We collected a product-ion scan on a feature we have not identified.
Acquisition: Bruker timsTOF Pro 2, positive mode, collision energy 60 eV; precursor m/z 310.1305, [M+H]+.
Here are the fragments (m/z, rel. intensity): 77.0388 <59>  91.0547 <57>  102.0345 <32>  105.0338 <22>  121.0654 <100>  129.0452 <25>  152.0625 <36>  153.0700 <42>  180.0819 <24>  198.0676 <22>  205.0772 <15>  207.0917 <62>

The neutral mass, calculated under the [M+H]+ assumption, is 310.1305 - 1.0073 = 309.1232 Da.
32 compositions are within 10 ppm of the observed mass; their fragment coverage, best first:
C16H15N5O2 +2.1 ppm, 100%
C13H16FN5O3 -1.6 ppm, 91%
C13H19N5O2S -8.8 ppm, 91%
C9H20N5O5P +9.8 ppm, 81%
Final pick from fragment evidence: C16H15N5O2, at +2.1 ppm, RDBE 12.
Explained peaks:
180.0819 C13H10N+, loss of C3H6N4O2
121.0654 C8H9O+, loss of C8H7N5O
102.0345 C7H4N+, loss of C9H12N4O2
91.0547 C7H7+, loss of C9H9N5O2; benzyl/tropylium
77.0388 C6H5+, loss of C10H11N5O2; phenyl
Explained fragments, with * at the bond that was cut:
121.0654 *C(OC)c1ccccc1
91.0547 *C(*)c1ccccc1
77.0388 *c1ccccc1
The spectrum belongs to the C16H15N5O2 compound COC(C(=O)Nc1ccc(-c2nnn[nH]2)cc1)c1ccccc1.
Note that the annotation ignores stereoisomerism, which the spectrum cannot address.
